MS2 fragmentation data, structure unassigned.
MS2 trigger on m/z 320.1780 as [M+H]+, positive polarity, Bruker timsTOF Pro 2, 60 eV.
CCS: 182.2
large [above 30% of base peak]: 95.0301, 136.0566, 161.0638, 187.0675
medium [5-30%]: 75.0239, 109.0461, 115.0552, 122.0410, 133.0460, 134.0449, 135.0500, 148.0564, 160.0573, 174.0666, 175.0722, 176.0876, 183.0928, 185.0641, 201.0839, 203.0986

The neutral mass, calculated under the [M+H]+ assumption, is 320.1780 - 1.0073 = 319.1707 Da.
There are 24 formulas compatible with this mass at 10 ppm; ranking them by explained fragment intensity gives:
C17H22FN3O2 +3.5 ppm, 96%
C10H19F2N9O +8.3 ppm, 85%
C22H22FN -9.1 ppm, 78%
C12H20F3N7 -7.8 ppm, 70%
Result: C17H22FN3O2 explains the most MS/MS signal at +3.5 ppm, RDBE 8.
Assign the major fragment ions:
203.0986 C12H12FN2+, loss of C5H11NO2
187.0675 C11H8FN2+, loss of C6H15NO2
185.0641 C12H8FN+, loss of C5H15N2O2
160.0573 C10H7FN+, loss of C7H16N2O2
95.0301 C6H4F+, loss of C11H19N3O2
Pretty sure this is Cc1c(C(C)NC(=O)COC(C)C)cnn1-c1ccc(F)cc1 - formula checks out as C17H22FN3O2.
